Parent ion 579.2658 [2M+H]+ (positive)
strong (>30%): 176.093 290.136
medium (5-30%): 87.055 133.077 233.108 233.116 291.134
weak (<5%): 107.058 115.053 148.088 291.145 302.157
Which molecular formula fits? C12H15N7O2. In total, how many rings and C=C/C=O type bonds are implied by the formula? 9. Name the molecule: 2-amino-N-({[3-(1-methyl-1H-1,2,3,4-tetrazol-5-yl)phenyl]carbamoyl}methyl)acetamide. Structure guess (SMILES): Cn1nnnc1-c1cccc(NC(=O)CNC(=O)CN)c1. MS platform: Bruker timsTOF Pro 2. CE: stepped 20/40/60 eV. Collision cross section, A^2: 223.7.
